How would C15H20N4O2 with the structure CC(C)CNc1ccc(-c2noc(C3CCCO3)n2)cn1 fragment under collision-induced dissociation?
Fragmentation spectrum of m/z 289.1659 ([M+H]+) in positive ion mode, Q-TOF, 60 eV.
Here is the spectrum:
strong (>30%): 120.056 [C6H6N3+] 103.030 [C6H3N2+]
medium (5-30%): 136.051 93.045 [C5H5N2+] 76.019 [C5H2N+]
weak (<5%): 163.061 [C7H7N4O+] 135.067 [C6H7N4+] 121.040 [C6H5N2O+] 118.041 [C6H4N3+]
